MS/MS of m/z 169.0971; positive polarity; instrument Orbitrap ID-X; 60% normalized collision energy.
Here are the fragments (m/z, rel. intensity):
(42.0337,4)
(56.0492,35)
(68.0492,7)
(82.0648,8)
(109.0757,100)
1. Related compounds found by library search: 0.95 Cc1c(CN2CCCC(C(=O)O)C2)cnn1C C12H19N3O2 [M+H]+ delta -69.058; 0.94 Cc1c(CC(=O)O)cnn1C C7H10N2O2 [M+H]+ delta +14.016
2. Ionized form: [M+H]+
3. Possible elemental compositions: C8H12N2O2 (-0.3 ppm)
4. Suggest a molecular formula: C8H12N2O2
5. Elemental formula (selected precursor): C8H13N2O2+
6. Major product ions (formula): 109.0757 C6H9N2+
7. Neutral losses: C2H4O2 (acetic acid) to 109.0757
8. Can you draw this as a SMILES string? Cc1c(CCC(=O)O)cnn1C
